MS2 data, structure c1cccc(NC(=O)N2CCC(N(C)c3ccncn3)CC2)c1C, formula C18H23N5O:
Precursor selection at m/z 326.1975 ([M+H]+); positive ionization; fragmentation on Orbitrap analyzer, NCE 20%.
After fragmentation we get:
intense (30-100%): 219.1243 [C11H15N4O+]	326.1978 [C18H24N5O+] | moderate (5-30%): 84.0807 [C5H10N+]	110.0713 [C5H8N3+]	193.1449 [C10H17N4+] | faint (0-5%): 175.0869 [C10H11N2O+]	217.1338 [C13H17N2O+]
